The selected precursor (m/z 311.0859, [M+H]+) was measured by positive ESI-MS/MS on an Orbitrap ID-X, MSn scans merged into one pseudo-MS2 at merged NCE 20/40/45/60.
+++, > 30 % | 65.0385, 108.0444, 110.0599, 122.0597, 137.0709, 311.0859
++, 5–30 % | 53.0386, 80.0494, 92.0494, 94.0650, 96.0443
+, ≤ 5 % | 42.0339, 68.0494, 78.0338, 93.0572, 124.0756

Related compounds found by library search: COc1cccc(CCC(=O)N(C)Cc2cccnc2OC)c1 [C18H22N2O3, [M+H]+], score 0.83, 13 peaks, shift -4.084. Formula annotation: C14H15FN2O3S. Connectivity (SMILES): CN(Cc1cccnc1OC)S(=O)(=O)c1ccccc1F. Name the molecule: 2-FLUORO-N-[(2-METHOXYPYRIDIN-3-YL)METHYL]-N-METHYLBENZENE-1-SULFONAMIDE.
